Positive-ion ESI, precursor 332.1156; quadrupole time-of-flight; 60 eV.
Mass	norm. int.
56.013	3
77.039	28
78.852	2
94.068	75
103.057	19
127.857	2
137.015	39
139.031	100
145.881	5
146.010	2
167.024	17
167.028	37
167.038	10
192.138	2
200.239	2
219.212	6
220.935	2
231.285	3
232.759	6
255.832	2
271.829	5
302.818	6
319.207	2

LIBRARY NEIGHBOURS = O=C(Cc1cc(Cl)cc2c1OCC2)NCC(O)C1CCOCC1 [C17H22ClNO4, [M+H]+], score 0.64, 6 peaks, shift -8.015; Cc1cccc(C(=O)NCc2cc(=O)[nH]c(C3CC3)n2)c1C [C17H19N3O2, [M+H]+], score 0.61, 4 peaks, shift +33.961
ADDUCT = [M+H-NH3]+
CANDIDATE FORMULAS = C17H21ClN4O2 (-1.2 ppm), C9H23Cl2FN8O (-2.1 ppm), C15H17F5N4 (-7.1 ppm), C9H26Cl2N8S (-8.5 ppm); 83 CHNOPSFCl formulas within 10 ppm
FORMULA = C17H21ClN4O2
DIAGNOSTIC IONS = 77.039 = phenyl
GROUPS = amide; benzene ring; pyrazole; aryl chloride
SMILES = Cc1cc(Cl)c(C(=O)NCC(Cc2cnn(C)c2)C(N)=O)cc1C
NAME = 3-[(2-chloro-4,5-dimethylphenyl)formamido]-2-[(1-methyl-1H-pyrazol-4-yl)methyl]propanamide
